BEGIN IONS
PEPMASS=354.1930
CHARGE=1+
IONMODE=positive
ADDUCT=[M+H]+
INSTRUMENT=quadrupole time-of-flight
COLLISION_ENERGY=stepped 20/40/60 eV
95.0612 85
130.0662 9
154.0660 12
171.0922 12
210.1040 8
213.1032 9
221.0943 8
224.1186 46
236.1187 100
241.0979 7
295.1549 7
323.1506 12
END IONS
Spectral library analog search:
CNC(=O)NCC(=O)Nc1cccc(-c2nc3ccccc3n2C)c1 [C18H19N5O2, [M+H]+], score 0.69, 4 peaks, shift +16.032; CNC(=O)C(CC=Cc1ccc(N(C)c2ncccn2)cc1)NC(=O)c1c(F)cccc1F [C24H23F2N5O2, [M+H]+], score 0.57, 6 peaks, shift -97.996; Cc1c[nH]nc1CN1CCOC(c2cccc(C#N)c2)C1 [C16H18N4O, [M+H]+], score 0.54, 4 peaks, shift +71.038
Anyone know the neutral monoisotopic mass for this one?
353.1852
Which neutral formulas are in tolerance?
C16H32FNO2S2 (-0.4 ppm), C19H23N5O2 (+1.6 ppm), C14H29FN3O4P (-6.4 ppm), C13H28ClN5O4 (+7.8 ppm); 35 CHNOPSFCl formulas within 10 ppm
What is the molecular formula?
C19H23N5O2
Characteristic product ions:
130.0662 = indolylmethyl (quinolinium)
Hydrogen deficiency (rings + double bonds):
11
Give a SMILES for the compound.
CC(=O)NC(Cc1c[nH]c2ccccc12)C(=O)N(C)Cc1cnn(C)c1
